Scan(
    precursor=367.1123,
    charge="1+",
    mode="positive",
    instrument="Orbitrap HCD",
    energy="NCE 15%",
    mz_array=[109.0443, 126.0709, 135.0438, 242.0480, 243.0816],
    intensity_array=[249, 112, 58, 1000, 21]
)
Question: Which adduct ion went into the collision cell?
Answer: [M+H]+
Question: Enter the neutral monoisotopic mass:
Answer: 366.1050
Question: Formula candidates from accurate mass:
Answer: C17H19FN2O4S (+0.2 ppm), C9H21ClF2N6O3S (-0.6 ppm), C19H23ClO3S (-1.7 ppm), C12H26Cl2FN2O3P (+2.2 ppm); 67 CHNOPSFCl formulas within 5 ppm
Question: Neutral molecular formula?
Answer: C17H19FN2O4S
Question: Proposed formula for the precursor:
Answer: C17H20FN2O4S+
Question: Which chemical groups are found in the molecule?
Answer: amide; methoxy; sulfonamide; benzene ring; aryl fluoride
Question: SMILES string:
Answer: c1ccc(OC)cc1C(=O)NCCS(=O)(=O)NCc1ccc(F)cc1
